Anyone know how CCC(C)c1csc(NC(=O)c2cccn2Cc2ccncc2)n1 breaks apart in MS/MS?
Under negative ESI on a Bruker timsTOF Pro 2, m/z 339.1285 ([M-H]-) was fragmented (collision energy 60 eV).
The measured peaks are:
Ion m/z	Relative intensity (%)	label
97.012	14	C5H5S-
97.995	37	C3H2N2S-
117.047	16
130.067	36
154.055	49
155.062	48	C10H7N2-
157.076	100	C10H9N2-
182.070	21	C11H8N3-
182.075	27
225.082	32
247.098	12
275.092	52
Collision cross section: 184.5
